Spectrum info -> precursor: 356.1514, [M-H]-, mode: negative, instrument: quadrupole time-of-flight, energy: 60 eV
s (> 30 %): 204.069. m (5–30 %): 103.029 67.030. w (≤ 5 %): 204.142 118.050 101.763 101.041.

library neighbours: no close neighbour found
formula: C21H19N5O
rdbe: 15
smiles: CC(Cn1cccn1)NC(=O)c1cc(-c2cccnc2)nc2ccccc12
name: N-[1-(1H-pyrazol-1-yl)propan-2-yl]-2-(pyridin-3-yl)quinoline-4-carboxamide
